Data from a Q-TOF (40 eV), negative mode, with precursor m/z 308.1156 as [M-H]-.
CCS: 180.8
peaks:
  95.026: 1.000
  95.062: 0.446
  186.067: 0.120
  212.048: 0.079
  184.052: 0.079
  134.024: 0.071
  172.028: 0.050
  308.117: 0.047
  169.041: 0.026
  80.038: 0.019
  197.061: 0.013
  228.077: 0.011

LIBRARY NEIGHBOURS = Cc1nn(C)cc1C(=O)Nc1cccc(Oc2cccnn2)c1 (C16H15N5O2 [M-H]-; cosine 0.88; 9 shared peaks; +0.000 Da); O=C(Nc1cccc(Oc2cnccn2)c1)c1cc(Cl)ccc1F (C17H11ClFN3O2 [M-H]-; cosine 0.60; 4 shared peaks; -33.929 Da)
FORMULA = C16H15N5O2
PRECURSOR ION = C16H14N5O2-
FRAGMENTS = 212.048 C11H6N3O2-, 186.067 C10H8N3O-, 184.052 C10H6N3O-, 95.062 C5H7N2-, 95.026 C4H3N2O-
SMILES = Cc1c(C(=O)Nc2cccc(Oc3cnccn3)c2)cnn1C
